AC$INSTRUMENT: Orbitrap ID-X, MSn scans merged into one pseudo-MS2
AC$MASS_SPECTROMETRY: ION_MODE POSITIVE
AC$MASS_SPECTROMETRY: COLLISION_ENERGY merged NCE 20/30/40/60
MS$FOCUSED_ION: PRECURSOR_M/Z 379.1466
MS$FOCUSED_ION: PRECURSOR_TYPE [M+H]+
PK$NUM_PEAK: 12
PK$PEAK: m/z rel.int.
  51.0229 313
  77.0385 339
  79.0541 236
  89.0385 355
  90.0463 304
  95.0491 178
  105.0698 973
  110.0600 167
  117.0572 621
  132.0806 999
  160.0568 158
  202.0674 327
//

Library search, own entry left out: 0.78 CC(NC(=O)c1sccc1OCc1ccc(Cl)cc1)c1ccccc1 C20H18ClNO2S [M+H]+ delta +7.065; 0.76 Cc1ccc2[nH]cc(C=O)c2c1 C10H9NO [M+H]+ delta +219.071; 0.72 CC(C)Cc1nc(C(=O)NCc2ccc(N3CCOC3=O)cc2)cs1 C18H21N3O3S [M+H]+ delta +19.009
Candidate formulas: C19H20F2N2O4 (+0.6 ppm), C17H22F4N2OS (+1.1 ppm), C23H23O3P (+2.2 ppm), C15H27F4O2PS (-3.2 ppm); 61 CHNOPSFCl formulas within 5 ppm
Formula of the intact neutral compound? C19H20F2N2O4
Formula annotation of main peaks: 132.0806 C9H10N+, 117.0572 C8H7N+, 105.0698 C8H9+, 89.0385 C7H5+, 77.0385 C6H5+
Which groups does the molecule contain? carboxylic acid; amide; secondary amine; benzene ring
Predicted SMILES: O=C(CC(NCCc1ccccc1)C(=O)O)Nc1ccc(OC(F)F)cc1
